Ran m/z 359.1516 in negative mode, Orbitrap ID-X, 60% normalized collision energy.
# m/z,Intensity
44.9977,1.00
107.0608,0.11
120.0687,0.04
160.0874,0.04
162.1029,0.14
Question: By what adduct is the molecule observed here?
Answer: [M+HCOO]-
Question: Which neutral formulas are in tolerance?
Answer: C20H18N4 (+0.8 ppm), C17H19FN4O (-2.8 ppm), C14H28F2OS2 (-5.0 ppm); 18 CHNOPSFCl formulas within 5 ppm
Question: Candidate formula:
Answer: C17H19FN4O
Question: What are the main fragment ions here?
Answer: 162.1029 C9H12N3-, 160.0874 C9H10N3-, 107.0608 C6H7N2-
Question: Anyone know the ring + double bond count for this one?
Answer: 10
Question: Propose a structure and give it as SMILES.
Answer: O=C(NCc1ccc(F)cc1)N1CCn2nc(C3CC3)cc2C1
